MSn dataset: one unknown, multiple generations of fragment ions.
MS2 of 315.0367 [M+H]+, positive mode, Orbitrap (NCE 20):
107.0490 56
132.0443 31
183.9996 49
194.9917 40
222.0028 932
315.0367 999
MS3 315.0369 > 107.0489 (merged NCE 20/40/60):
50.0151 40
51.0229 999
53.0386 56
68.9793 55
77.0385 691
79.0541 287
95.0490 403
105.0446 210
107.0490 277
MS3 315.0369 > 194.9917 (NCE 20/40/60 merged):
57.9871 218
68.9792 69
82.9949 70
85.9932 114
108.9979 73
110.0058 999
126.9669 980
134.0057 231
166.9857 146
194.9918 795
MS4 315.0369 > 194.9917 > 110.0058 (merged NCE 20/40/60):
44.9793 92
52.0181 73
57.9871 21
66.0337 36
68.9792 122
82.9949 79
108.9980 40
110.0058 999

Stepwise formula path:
C14H11N4OS2+ -(C7H4N4S2)-> C7H7O+
Question: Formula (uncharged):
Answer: C14H10N4OS2
Question: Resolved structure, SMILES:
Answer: c1ccc(OCc2nn3c(-c4cccs4)nnc3s2)cc1
Question: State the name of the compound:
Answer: 6-(phenoxymethyl)-3-(thiophen-2-yl)[1,2,4]triazolo[3,4-b][1,3,4]thiadiazole
